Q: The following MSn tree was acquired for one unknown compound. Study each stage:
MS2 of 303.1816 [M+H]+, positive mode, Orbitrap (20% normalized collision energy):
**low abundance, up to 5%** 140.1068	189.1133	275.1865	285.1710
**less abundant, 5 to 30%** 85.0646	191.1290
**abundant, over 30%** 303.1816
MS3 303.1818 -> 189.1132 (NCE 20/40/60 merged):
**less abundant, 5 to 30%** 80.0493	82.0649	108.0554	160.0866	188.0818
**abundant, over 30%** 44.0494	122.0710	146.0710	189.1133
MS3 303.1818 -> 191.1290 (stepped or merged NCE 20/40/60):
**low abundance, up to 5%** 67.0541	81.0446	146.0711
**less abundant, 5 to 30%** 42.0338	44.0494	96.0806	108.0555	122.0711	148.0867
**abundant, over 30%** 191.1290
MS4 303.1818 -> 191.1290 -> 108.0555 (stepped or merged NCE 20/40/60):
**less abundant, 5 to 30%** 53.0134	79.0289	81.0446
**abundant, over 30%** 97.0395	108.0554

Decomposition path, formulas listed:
C16H23N4O2+ -(C6H10O2)-> C10H13N4+
C16H23N4O2+ -(C6H8O2)-> C10H15N4+ -(C5H9N)-> C5H6N3+
Write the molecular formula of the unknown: C16H22N4O2. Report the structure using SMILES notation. O=C(C1CCCCO1)N1CC2CN(c3ncccn3)CC2C1.
